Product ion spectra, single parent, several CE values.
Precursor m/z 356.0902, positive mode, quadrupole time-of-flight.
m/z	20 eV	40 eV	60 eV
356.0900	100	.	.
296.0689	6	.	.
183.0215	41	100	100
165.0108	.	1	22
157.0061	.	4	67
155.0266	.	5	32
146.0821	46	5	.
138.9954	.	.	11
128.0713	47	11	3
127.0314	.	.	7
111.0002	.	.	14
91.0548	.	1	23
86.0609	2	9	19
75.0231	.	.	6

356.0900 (C16H19ClNO6+) is most intense at low collision energy but is overtaken by 183.0215 (C9H8ClO2+) at high collision energy.
Which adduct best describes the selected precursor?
[M+H]+
Top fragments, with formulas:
183.0215 C9H8ClO2+, 165.0108 C9H6ClO+, 157.0061 C7H6ClO2+, 155.0266 C8H8ClO+, 146.0821 C6H12NO3+, 138.9954 C7H4ClO+, 128.0713 C6H10NO2+, 111.0002 C6H4Cl+
Q: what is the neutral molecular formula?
C16H18ClNO6
Connectivity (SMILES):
O=C(O)CC1CN(C(=O)Cc2cc(Cl)c3c(c2)OCCO3)CCO1
